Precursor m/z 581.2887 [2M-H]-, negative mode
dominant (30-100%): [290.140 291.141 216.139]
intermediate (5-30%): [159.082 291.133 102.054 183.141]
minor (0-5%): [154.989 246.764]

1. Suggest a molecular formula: C16H21NO4
2. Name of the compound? 2-[N-ethyl-1-(2-phenyloxan-3-yl)formamido]acetic acid
3. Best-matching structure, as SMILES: CCN(CC(=O)O)C(=O)C1CCCOC1c1ccccc1
4. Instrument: Bruker timsTOF Pro 2
5. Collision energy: 20/40/60 eV combined
6. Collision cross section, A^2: 234.5
